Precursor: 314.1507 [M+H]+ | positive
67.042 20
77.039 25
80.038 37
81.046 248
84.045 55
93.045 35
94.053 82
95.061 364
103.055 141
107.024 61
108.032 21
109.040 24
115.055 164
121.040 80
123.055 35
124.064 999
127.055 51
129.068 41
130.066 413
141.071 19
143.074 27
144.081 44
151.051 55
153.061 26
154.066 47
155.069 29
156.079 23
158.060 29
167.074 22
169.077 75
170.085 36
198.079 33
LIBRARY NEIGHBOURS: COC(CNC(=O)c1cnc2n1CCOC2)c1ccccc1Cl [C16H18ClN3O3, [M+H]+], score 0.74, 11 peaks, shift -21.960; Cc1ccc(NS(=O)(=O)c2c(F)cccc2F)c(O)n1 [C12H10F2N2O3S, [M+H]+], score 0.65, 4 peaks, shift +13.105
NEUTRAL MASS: 313.1426
CANDIDATE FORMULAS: C17H19N3O3 (+2.5 ppm), C15H16FN7 (-5.4 ppm), C12H19F4N3O2 (+6.7 ppm); 34 CHNOPSFCl formulas within 10 ppm
FORMULA: C17H19N3O3
FRAGMENTS: 130.066 C9H8N+, 124.064 C6H8N2O+, 115.055 C9H7+, 95.061 C5H7N2+, 81.046 C4H5N2+
NAME: rac-N-[(1R,2S)-1-methoxy-2,3-dihydro-1H-inden-2-yl]-5H,6H,8H-imidazo[2,1-c][1,4]oxazine-3-carboxamide
SMILES: COC1c2ccccc2CC1NC(=O)c1cnc2n1CCOC2
INSTRUMENT: Bruker timsTOF Pro 2
COLLISION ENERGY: 60 eV
CCS: 179.8
